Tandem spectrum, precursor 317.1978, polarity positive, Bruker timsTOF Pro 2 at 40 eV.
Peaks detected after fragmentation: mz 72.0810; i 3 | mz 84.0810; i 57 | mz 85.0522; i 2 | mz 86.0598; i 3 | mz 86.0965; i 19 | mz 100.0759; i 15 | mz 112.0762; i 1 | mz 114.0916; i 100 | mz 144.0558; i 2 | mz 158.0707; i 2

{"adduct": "[M+H]+", "formula": "C17H24N4O2", "smiles": "N#Cc1ccc(NCCC)c(NC(=O)C2CN(CC)CCO2)c1"}
